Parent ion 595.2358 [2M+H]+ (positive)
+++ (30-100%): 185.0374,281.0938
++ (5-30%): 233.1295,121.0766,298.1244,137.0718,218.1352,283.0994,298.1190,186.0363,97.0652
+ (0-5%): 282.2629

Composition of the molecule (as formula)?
C13H19N3O3S
Please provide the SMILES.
CNc1ccc(S(N)(=O)=O)cc1NC(=O)C1CC1(C)C
Instrument:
Bruker timsTOF Pro 2
Which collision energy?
40 eV
CCS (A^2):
224.8
